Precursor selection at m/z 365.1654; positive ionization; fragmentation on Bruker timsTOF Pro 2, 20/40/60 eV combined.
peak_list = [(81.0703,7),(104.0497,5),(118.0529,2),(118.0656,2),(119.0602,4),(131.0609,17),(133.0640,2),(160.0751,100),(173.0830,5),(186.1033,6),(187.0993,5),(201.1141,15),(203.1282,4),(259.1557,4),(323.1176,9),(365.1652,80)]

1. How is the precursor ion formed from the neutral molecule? [M+H]+
2. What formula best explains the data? C17H24N4O3S
3. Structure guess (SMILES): CC(C)n1cnnc1-c1ccccc1NS(=O)(=O)CC1CCCCO1
